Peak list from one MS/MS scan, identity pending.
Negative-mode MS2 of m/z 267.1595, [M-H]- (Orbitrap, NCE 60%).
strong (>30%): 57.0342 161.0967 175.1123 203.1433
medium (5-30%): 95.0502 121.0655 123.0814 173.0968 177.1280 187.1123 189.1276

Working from [M-H]-: M = 267.1595 + 1.0073 = 268.1668 Da.
6 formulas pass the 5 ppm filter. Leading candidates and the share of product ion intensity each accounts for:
C9H25N4O3P +1.3 ppm, 50%
C15H24O4 -2.5 ppm, 91%
C8H21FN6O3 +3.2 ppm, 58%
The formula C15H24O4 best accounts for the observed fragments, at -2.5 ppm and RDBE 4.
The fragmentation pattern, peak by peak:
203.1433 C14H19O-, loss of CH4O3
177.1280 C12H17O-, loss of C3H6O3
175.1123 C12H15O-, loss of C3H8O3
161.0967 C11H13O-, loss of C4H10O3
57.0342 C3H5O-, loss of C12H18O3
Likely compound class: Prenol lipids / Sesquiterpenoids
Assigned: 3alpha-hydroxyilicic acid / C15H24O4 / C=C(C(=O)O)C1CCC2(C)CCC(O)C(C)(O)C2C1
